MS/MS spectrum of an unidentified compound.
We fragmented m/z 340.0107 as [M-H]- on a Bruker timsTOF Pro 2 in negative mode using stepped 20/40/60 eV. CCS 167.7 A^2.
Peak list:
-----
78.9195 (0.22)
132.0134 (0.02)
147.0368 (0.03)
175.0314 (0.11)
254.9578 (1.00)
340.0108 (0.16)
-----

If [M-H]- is correct, the neutral compound is 340.0107 + 1.0073 = 341.0180 Da.
Allowing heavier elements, C13H13BrFN3O2 fits at +1.3 ppm (RDBE 8).
Explaining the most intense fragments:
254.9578 C9H5BrFN2O-, loss of C4H7NO
175.0314 C9H4FN2O-, loss of C4H8BrNO
78.9195 Br-, loss of C13H12FN3O2; bromide
Output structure CC(C)NC(=O)Cc1nc2cc(F)c(Br)cc2c(=O)[nH]1, formula C13H13BrFN3O2.
